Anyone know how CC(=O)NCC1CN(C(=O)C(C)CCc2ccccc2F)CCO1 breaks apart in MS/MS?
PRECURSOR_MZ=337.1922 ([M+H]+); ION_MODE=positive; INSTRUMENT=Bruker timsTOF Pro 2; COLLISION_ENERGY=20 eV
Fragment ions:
big peaks (above 30% of base peak): m/z 159.1137 [C7H15N2O2+]; 337.1929 [C18H26FN2O3+]
mid-size peaks (5-30%): m/z 100.0767 [C5H10NO+]; 109.0459 [C7H6F+]; 141.1032 [C7H13N2O+]; 151.0929 [C10H12F+]; 179.0876 [C11H12FO+]; 295.1822 [C16H24FN2O2+]
CCS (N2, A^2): 174.4
